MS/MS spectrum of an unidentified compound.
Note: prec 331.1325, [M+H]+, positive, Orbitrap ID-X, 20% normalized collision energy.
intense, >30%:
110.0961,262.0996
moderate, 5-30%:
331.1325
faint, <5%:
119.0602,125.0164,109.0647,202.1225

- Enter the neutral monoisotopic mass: 330.1247
- What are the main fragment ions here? 262.0996 C15H17ClNO+; 110.0961 C7H12N+
- Anyone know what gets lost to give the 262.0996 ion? C2H3N3
- Which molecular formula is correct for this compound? C17H19ClN4O
- Ring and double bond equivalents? 10
- Does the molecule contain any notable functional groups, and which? amide, benzene ring, piperidine, pyrrolidine, aryl chloride
- Structural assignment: O=C(Cc1ccc(Cl)cc1)N1C2CCC1CC(n1ccnn1)C2
